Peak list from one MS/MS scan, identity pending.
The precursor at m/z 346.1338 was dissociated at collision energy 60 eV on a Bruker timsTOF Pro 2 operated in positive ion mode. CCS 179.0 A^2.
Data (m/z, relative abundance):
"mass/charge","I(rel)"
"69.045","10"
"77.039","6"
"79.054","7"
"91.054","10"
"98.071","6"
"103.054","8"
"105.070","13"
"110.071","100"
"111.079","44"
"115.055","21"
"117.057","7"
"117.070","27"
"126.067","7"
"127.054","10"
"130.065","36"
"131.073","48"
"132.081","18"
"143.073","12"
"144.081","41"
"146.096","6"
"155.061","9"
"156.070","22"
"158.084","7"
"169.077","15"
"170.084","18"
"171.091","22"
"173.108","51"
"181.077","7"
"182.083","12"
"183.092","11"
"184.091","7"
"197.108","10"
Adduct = [M+H]+
Formula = C16H19N5O2S
Smiles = Cc1ccc(C)c(-n2ccnc2S(=O)(=O)Cc2nnc(C)n2C)c1
